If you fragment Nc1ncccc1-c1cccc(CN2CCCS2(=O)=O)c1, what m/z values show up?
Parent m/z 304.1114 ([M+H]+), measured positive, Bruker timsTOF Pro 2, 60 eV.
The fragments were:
139.0547 22
140.0545 50
141.0575 47
166.0657 40
167.0699 90
168.0686 999
181.0765 119
182.0835 110
183.0921 359
CCS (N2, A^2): 166.8
